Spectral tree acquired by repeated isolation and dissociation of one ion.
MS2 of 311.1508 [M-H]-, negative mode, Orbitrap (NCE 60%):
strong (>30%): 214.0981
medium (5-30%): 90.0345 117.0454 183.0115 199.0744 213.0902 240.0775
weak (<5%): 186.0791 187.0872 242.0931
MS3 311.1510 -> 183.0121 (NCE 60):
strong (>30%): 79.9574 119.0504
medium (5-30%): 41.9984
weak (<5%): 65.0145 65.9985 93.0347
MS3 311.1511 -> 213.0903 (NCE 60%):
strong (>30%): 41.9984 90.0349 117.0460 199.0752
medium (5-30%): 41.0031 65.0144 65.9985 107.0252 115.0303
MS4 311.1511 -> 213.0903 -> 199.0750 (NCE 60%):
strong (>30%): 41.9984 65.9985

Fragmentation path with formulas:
C17H19N4O2- -(C5H8NO)-> C12H11N3O- -(CH2)-> C11H9N3O-
Formula: C17H20N4O2
Smiles: CCc1cc(=O)nc(-c2cccc(NC(=O)C3CCCN3)c2)[nH]1
